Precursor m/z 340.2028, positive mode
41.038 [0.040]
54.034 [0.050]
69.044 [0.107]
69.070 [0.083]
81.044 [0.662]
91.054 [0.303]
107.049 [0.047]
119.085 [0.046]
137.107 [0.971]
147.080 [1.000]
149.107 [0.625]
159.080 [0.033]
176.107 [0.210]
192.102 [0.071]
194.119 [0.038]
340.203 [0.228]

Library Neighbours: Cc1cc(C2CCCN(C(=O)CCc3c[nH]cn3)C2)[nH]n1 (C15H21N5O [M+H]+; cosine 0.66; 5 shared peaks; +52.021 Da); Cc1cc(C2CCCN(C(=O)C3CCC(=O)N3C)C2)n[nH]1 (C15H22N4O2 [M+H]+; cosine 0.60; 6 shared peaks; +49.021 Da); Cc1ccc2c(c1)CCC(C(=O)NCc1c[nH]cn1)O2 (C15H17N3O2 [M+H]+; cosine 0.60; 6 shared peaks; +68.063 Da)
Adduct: [M+H]+
Candidate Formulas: C14H31Cl2N5 (-0.4 ppm), C17H26FN3O3 (-0.9 ppm), C12H27ClFN7O (+1.6 ppm), C20H25N3O2 (+2.5 ppm), C10H26FN9OS (-2.9 ppm); 15 CHNOPSFCl formulas within 5 ppm
Formula: C20H25N3O2
Fragments: 176.107 C11H14NO+, 149.107 C9H13N2+, 147.080 C10H11O+, 137.107 C8H13N2+, 91.054 C7H7+, 81.044 C4H5N2+, 69.070 C5H9+, 69.044 C3H5N2+
Diagnostic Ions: 91.054 = benzyl/tropylium
Groups: amide, methoxy, benzene ring, pyrazole
Smiles: c12cccc(OC)c1C(C(=O)NCc1cnn(CC3CCC3)c1)CC2
Name: N-{[1-(cyclobutylmethyl)-1H-pyrazol-4-yl]methyl}-7-methoxy-2,3-dihydro-1H-indene-1-carboxamide
Instrument: Orbitrap ID-X
Collision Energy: merged NCE 20/30/60
